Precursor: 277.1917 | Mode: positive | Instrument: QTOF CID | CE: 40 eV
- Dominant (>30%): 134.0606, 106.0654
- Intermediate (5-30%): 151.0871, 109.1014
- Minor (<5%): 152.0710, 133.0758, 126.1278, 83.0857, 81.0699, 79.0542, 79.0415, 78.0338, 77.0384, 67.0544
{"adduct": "[M+H]+", "neutral_mass": "276.1838", "precursor_ion": "C16H25N2O2+", "fragments": "152.0710 C8H10NO2+, 151.0871 C8H11N2O+, 134.0606 C8H8NO+, 109.1014 C8H13+, 106.0654 C7H8N+, 81.0699 C6H9+, 78.0338 C5H4N+, 67.0544 C5H7+", "formula": "C16H24N2O2", "rdbe": "6", "smiles": "CC(C(=O)NCC1CCOC1C(C)C)c1cccnc1"}
